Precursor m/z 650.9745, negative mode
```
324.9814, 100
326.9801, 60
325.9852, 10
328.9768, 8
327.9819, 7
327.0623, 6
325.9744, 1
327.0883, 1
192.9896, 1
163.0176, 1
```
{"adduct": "[2M-H]-", "formula": "C10H12Cl2N2O4S", "smiles": "O=S(=O)(Nc1cc(O)c(Cl)cc1Cl)N1CCOCC1", "instrument": "Bruker timsTOF Pro 2", "collision_energy": "40 eV", "ccs": "233.7"}
